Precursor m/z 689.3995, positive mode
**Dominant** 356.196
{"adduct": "[2M+Na]+", "neutral_mass": "333.2052", "formula": "C18H27N3O3", "instrument": "Bruker timsTOF Pro 2", "collision_energy": "40 eV", "ccs": "268.1"}
